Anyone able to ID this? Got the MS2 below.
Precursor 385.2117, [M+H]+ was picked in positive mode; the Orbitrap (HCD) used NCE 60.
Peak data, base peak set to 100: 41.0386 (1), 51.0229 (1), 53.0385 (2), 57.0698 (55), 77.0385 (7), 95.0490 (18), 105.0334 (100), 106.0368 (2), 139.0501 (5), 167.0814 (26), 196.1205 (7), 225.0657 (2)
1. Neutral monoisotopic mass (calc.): 384.2049
2. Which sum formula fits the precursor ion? C22H29N2O4+
3. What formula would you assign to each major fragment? 196.1205 C10H16N2O2+, 105.0334 C7H5O+, 77.0385 C6H5+, 57.0698 C4H9+
4. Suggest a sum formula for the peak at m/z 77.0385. C6H5+
5. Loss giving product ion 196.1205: C12H13O2
6. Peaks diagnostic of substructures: 105.0334 = benzoyl; 77.0385 = phenyl; 57.0698 = butyl cation
7. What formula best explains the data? C22H28N2O4
8. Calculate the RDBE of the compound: 10
9. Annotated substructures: amide, benzene ring
10. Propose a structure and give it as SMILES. CCOc1cc(NC(=O)C(C)(C)C)c(OCC)cc1NC(=O)c1ccccc1
